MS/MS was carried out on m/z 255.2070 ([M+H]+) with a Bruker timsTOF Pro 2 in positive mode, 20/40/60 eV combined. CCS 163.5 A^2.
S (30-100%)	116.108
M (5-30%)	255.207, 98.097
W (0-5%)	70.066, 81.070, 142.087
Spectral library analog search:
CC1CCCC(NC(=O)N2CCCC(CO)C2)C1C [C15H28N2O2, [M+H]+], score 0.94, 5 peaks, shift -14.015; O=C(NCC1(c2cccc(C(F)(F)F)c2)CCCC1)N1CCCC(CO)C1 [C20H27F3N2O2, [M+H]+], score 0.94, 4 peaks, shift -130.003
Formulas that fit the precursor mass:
C14H26N2O2 (+1.2 ppm), C7H23FN8O (+7.2 ppm)
Anyone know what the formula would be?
C14H26N2O2
Main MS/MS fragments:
116.108 C6H14NO+; 98.097 C6H12N+
What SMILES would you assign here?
O=C(NC1CCCCCC1)N1CCCC(CO)C1
